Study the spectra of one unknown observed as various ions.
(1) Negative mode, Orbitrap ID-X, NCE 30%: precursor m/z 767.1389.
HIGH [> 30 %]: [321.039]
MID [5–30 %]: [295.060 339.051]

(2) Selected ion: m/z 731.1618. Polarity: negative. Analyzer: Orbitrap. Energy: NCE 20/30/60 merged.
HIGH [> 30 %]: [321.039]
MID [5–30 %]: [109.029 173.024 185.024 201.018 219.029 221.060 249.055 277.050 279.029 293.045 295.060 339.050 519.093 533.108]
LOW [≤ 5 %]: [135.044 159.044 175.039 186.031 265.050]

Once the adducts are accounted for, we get 732.1695 from 767.1389 as [M+Cl]-, 732.1691 from 731.1618 as [M-H]-.
1. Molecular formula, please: C37H32O16
2. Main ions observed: from the [M+Cl]- precursor, 339.051 C18H11O7-, 321.039 C18H9O6-
3. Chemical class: 2-arylbenzofuran flavonoids
4. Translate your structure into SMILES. COC(=O)C(Cc1ccc(O)c(O)c1)OC(=O)C=Cc1ccc(O)c2c1C(C(=O)OC(Cc1ccc(O)c(O)c1)C(=O)O)C(c1ccc(O)c(O)c1)O2
5. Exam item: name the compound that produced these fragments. 9'-Methyl lithospermate B
